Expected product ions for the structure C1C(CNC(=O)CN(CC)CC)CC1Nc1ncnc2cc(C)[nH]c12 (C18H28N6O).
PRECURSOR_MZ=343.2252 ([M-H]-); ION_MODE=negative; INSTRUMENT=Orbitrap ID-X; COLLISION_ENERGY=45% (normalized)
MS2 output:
Large, >30%: 147.0670 [C7H7N4-], 213.1140 [C12H13N4-]
Medium, 5-30%: 41.9981 [CNO-], 101.0716 [C4H9N2O-], 105.0454 [C6H5N2-], 129.1028 [C6H13N2O-], 146.0593 [C7H6N4-], 173.0827 [C9H9N4-]
Small, <5%: 230.1412 [C12H16N5-]
